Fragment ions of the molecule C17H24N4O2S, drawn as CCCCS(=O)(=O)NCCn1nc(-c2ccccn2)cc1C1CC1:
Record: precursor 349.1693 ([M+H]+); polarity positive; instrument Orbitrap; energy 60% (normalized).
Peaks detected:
44.0493 49.6 C2H6N+
57.0696 13.4 C4H9+
108.0109 8.7 C2H6NO2S+
117.0569 7.3 C8H7N+
143.0726 11.2
184.0867 23.4 C11H10N3+
186.1022 100.0 C11H12N3+
198.1022 25.9 C12H12N3+
